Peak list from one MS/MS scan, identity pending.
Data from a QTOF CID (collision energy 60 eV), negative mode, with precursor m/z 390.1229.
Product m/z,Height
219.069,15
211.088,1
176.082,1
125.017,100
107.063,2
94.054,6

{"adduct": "[M-H]-", "formula": "C19H22ClN3O4", "smiles": "O=C(O)CC1CN(C(=O)c2c(C)nn(Cc3ccccc3Cl)c2C)CCO1"}
